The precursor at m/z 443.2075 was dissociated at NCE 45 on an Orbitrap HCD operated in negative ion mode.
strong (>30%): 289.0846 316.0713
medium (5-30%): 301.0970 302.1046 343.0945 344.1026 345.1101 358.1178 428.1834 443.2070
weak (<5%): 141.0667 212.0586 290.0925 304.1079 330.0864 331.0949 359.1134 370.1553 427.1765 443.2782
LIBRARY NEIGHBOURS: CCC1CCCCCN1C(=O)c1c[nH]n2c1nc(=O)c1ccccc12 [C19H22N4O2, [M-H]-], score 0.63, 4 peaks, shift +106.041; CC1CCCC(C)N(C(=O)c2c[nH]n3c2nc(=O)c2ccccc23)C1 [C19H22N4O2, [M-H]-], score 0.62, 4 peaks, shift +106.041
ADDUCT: [M-H]-
FORMULA: C26H28N4O3
FRAGMENTS: 428.1834 C25H24N4O3-, 316.0713 C18H10N3O3-, 301.0970 C19H13N2O2-
NEUTRAL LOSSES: CH3 (a methyl radical) to 428.1834
SMILES: COc1ccc2[nH]cc(C=C3C(=O)Nc4ccc(NC(=O)CCN5CCCCC5)cc43)c2c1
